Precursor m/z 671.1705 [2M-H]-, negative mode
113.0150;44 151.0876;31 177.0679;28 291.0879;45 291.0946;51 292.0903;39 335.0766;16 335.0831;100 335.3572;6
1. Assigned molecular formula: C14H16N4O4S
2. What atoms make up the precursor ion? C28H31N8O8S2-
3. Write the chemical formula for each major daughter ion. 151.0876 C8H11N2O-
4. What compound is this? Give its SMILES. CCc1n[nH]c(=O)c(C(=O)NCc2nc(C(=O)O)cs2)c1CC
5. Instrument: Bruker timsTOF Pro 2
6. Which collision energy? 40 eV
7. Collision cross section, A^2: 248.2
